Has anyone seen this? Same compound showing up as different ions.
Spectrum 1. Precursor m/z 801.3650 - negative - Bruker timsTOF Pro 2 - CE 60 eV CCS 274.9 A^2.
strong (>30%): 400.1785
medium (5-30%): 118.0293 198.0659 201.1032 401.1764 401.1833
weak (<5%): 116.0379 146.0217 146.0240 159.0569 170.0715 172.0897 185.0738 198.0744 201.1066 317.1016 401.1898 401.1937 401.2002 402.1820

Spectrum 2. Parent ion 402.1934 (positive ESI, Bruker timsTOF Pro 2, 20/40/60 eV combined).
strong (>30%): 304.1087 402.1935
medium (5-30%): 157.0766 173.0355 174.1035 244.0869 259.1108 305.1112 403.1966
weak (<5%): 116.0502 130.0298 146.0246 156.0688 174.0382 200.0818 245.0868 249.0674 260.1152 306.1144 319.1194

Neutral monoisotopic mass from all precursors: 401.1861 from 801.3650 as [2M-H]-; 401.1861 from 402.1934 as [M+H]+.
Proposed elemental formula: C23H23N5O2
Note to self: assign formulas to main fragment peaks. from the [M+H]+ precursor, 304.1087 C18H14N3O2+, 244.0869 C16H10N3+, 174.1035 C10H12N3+, 173.0355 C9H5N2O2+, 157.0766 C10H9N2+
Proposed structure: Cn1ccnc1-c1cccc(NC(=O)c2ccccc2-c2nc(C(C)(C)C)no2)c1
Name: 2-(3-tert-butyl-1,2,4-oxadiazol-5-yl)-N-[3-(1-methyl-1H-imidazol-2-yl)phenyl]benzamide
